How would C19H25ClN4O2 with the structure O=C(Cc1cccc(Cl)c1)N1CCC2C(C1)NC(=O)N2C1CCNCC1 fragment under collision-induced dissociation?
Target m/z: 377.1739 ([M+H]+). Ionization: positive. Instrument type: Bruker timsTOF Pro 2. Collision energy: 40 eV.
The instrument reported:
Dominant [> 30 %] | 84.082 [C5H10N+] 377.175 [C19H26ClN4O2+]
Intermediate [5–30 %] | 125.071 [C6H9N2O+] 137.072 [C7H9N2O+] 142.098 [C6H12N3O+] 294.102 [C14H17ClN3O2+] 360.148 [C19H23ClN3O2+]
Minor [≤ 5 %] | 82.066 [C5H8N+] 125.016 [C7H6Cl+] 180.114 [C9H14N3O+]
